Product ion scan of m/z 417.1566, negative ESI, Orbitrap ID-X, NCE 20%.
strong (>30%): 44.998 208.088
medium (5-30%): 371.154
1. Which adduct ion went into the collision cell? [M+HCOO]-
2. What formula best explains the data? C22H20N4O2
3. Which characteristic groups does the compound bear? methoxy; urea; benzene ring; pyridine; imidazole
4. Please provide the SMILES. COc1ccc(CNC(=O)Nc2ccccc2-c2cn3ccccc3n2)cc1
